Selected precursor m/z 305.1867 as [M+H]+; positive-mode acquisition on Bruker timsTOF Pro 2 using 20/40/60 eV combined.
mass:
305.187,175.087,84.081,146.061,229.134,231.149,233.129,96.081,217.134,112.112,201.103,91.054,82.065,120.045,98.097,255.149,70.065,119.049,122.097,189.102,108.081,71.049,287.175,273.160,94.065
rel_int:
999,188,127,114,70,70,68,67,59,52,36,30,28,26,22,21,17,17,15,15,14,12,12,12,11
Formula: C17H24N2O3
Smiles: COCC1CN(CCOc2ccccc2C#N)CC(C)(C)O1
